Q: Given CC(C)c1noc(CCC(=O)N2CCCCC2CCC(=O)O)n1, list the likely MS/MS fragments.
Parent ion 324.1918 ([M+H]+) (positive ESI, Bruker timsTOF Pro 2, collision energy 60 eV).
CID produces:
140.108 Th, 100.0; 81.071 Th, 8.6; 95.087 Th, 8.3; 96.082 Th, 6.0; 79.056 Th, 4.2; 122.098 Th, 4.2; 123.081 Th, 2.7; 84.046 Th, 2.5; 112.077 Th, 2.1
